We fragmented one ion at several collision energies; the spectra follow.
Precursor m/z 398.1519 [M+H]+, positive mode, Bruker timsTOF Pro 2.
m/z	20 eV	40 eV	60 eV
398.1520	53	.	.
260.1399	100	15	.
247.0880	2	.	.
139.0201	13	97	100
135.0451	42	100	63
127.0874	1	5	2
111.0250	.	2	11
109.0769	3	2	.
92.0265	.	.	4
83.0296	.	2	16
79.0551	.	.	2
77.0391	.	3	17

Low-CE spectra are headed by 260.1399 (C14H18N3O2+); high-CE spectra are headed by 139.0201 (C7H4FO2+).
{"formula": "C21H20FN3O4", "smiles": "COc1ccccc1-c1nc(C2CCN(C(=O)c3ccc(O)cc3F)CC2)no1", "name": "3-fluoro-4-{4-[5-(2-methoxyphenyl)-1,2,4-oxadiazol-3-yl]piperidine-1-carbonyl}phenol"}
